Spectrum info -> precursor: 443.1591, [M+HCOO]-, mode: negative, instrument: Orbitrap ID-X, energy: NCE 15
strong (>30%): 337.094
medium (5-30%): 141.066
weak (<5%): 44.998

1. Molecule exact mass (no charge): 398.1608
2. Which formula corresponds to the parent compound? C19H27ClN2O5
3. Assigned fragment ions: 337.094 C16H18ClN2O4-; 141.066 C6H9N2O2-
4. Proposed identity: (S,S)-Valifenalate
5. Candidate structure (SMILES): CC(C)C(NC(=O)OC(C)C)C(=O)NC(CC(=O)OC)c1ccc(Cl)cc1
